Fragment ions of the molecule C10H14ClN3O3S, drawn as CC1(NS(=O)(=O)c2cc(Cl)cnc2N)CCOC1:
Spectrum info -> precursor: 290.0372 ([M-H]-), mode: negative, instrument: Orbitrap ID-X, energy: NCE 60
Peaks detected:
peak_mz = 205.9791,190.9682,164.0381,143.0015,142.0172,141.9935,127.9903,127.0063,124.9907,99.9955,91.0297,79.9807,79.0297,77.9650,72.0450,63.9620
rel_int = 13,9,7,3,2,6,2,100,6,3,11,2,2,3,4,41
ion = C5H5ClN3O2S-,C5H4ClN2O2S-,C5H10NO3S-,-,-,-,-,C5H4ClN2-,C5H2ClN2-,-,C5H3N2-,H2NO2S-,-,NO2S-,C3H6NO-,O2S-
